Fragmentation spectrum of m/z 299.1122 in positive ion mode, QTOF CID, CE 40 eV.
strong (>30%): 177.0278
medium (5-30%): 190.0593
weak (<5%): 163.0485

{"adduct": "[M+H]+", "candidate_formulas": "C15H17ClF2N2 (+0.3 ppm), C13H13F3N4O (+2.6 ppm), C15H19FO3S (+3.5 ppm); 38 CHNOPSFCl formulas within 10 ppm", "formula": "C13H13F3N4O", "precursor_ion": "C13H14F3N4O+", "fragments": "190.0593 C7H7F3N3+; 177.0278 C6H4F3N2O+", "smiles": "Cc1cccc(N(C)C(=O)c2cc(C(F)(F)F)n(C)n2)n1"}
